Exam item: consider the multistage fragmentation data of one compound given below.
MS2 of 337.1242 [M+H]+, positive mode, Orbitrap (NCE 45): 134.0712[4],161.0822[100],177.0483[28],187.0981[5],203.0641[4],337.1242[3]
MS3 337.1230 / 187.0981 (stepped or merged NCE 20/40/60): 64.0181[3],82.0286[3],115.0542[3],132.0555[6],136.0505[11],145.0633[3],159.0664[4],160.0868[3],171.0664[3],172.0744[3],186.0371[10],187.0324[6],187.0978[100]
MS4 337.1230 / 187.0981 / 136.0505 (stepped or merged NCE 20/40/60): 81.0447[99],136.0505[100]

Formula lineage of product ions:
C17H17N6S+, minus C7H6N2S gives C10H11N4+
Give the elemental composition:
C17H16N6S
Propose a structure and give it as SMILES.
c1ccc2c(N3CCN(c4nccn5nccc45)CC3)nsc2c1
